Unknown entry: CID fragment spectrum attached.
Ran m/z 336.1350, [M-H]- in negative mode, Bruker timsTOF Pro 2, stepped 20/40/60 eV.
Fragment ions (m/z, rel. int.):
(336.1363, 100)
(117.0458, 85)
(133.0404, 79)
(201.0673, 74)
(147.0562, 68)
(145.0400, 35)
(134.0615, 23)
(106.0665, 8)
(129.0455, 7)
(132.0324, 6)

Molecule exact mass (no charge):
337.1426
What's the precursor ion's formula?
C19H18N3O3-
MS2 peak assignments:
201.0673 C11H9N2O2-, 147.0562 C8H7N2O-, 145.0400 C8H5N2O-, 133.0404 C7H5N2O-, 117.0458 C7H5N2-
What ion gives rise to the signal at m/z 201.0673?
C11H9N2O2-
What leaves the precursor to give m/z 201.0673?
C8H9NO
Elemental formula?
C19H19N3O3
Unsaturation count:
12
functional_groups:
amide, lactam, aniline nitrogen, benzene ring
Suggested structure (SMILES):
CC(Nc1ccc2c(c1)COC2)C(=O)N1CC(=O)Nc2ccccc21
